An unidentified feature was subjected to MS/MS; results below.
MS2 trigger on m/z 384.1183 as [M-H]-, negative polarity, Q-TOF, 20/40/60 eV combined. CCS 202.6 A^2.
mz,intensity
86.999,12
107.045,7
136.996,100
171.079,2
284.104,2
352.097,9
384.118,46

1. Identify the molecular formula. C17H18F3N3O4
2. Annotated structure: n1oc(C(F)(F)F)nc1-c1cccc(C(=O)NCC2(OC)CCOCC2)c1
